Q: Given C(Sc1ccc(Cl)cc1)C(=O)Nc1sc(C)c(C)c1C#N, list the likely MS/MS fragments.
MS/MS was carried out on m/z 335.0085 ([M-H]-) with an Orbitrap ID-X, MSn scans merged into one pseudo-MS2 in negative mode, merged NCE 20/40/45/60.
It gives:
56.9803; 2 <C2HS-> | 65.0144; 15 | 116.0379; 3 | 124.0224; 30 <C6H6NS-> | 134.0071; 4 <C7H4NS-> |
135.0149; 7 <C7H5NS-> | 136.0223; 4 <C7H6NS-> | 142.9726; 100 <C6H4ClS-> | 150.0255; 9 <C7H6N2S-> | 151.0331; 6 <C7H7N2S-> |
156.9883; 30 <C7H6ClS-> | 167.9945; 18 <C7H6NS2-> | 182.9673; 3 <C8H4ClOS-> | 261.0256; 3 | 335.0076; 89 <C15H12ClN2OS2->
